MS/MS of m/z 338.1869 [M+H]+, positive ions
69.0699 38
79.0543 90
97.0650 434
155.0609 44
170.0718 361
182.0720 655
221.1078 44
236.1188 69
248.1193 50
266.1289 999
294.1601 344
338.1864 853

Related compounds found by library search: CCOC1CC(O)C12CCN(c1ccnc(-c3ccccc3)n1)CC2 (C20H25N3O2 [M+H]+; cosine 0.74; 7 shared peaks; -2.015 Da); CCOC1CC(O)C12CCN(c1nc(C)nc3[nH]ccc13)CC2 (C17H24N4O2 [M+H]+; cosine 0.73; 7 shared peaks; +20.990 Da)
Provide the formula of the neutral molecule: C20H23N3O2
Predicted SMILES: CCOC1CC(O)C12CCN(c1c(C#N)cnc3ccccc13)CC2
Instrument: Bruker timsTOF Pro 2
Collision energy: 40 eV
Collision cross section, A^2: 184.3
